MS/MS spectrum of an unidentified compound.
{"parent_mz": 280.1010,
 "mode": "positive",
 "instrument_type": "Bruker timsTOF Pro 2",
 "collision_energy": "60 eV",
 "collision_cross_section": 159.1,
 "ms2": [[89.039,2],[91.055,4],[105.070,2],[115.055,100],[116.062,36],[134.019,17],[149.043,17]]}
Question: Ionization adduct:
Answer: [M+H]+
Question: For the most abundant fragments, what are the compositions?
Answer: 149.043 C9H9S+; 134.019 C8H6S+; 116.062 C9H8+; 115.055 C9H7+; 91.055 C7H7+
Question: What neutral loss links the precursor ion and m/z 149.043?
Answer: C5H9NO3
Question: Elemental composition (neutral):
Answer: C14H17NO3S
Question: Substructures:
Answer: carboxylic acid, amide, thioether, benzene ring
Question: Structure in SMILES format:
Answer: CC(C(=O)O)N(C)C(=O)C1SCCc2ccccc21
